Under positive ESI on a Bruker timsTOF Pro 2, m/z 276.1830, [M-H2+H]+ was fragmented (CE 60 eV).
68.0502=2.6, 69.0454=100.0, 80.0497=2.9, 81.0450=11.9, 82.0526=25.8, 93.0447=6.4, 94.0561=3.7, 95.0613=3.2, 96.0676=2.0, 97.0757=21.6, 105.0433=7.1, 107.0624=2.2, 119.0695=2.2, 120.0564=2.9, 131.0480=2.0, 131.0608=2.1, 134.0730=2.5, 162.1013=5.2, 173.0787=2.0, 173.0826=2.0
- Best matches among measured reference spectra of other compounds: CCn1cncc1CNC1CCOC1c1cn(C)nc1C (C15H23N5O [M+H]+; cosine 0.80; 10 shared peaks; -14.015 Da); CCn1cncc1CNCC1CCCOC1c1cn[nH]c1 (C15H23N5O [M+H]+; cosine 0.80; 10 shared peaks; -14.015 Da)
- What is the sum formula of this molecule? C14H23N5O
- Resolved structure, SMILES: CCn1ccnc1CNc1c(C)nn(CCOC)c1C
